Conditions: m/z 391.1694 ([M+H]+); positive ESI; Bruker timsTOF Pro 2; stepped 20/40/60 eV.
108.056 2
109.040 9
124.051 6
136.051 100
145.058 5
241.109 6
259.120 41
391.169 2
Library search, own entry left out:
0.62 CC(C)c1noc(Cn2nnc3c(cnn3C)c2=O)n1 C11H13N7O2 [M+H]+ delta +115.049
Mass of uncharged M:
390.1616
Formula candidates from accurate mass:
C18H20F2N6O2 (+1.4 ppm), C15H33Cl2N2O3P (+3.9 ppm), C11H23N10O4P (-5.2 ppm), C20H27ClN4S (-6.1 ppm); 118 CHNOPSFCl formulas within 10 ppm
Elemental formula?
C18H20F2N6O2
Groups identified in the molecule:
amide; methoxy; benzene ring; pyrazole
Structural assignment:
c1cccc(OC)c1NC(=O)c1c(C)n[nH]c1NCc1cnn(CC(F)F)c1
